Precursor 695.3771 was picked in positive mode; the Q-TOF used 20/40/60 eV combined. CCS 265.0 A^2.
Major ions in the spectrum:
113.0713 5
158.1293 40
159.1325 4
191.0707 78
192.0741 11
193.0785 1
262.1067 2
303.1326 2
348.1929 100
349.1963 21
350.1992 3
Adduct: [2M+H]+
Formula: C18H25N3O4
Smiles: CN(C)C(=O)N1CCN(C(=O)c2ccc3c(c2O)OC(C)(C)C3)CC1
Name: 4-(7-hydroxy-2,2-dimethyl-2,3-dihydro-1-benzofuran-6-carbonyl)-N,N-dimethylpiperazine-1-carboxamide
